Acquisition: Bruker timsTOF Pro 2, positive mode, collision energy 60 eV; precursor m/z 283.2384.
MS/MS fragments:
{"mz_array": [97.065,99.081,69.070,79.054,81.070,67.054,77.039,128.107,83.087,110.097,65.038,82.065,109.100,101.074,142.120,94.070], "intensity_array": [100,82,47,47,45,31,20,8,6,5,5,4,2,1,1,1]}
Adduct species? [M+H]+. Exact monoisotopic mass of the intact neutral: 282.2307. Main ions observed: 99.081 C6H11O+; 97.065 C6H9O+; 81.070 C6H9+; 79.054 C6H7+; 69.070 C5H9+. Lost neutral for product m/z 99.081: C10H20N2O. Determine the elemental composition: C16H30N2O2. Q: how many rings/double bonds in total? 3. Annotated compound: 2-[(2-cyclohexylethyl)[(oxan-4-yl)methyl]amino]acetamide. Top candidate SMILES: NC(=O)CN(CCC1CCCCC1)CC1CCOCC1.
